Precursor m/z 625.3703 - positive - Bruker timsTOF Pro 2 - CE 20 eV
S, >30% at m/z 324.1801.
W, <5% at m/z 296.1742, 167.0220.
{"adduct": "[2M+Na]+", "formula": "C16H23N5O", "fragments": "324.1801 C16H23N5NaO+", "smiles": "CCC(CC)CN(CC)C(=O)c1ccccc1-n1cnnn1"}
